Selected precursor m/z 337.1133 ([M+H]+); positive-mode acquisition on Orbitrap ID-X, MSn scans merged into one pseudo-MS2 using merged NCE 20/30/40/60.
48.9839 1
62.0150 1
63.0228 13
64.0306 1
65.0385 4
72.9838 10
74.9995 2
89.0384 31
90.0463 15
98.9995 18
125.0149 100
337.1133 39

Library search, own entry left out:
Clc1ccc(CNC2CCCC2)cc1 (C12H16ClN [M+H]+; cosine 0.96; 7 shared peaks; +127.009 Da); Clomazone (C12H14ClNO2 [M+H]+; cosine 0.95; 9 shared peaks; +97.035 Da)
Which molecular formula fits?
C17H21ClN2OS
PRECURSOR_FORMULA:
C17H22ClN2OS+
Annotate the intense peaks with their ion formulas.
125.0149 C7H6Cl+; 90.0463 C7H6+; 89.0384 C7H5+
Which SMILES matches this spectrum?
n1c(SCc2ccccc2Cl)[nH]c(C)c(CCCCC)c1=O
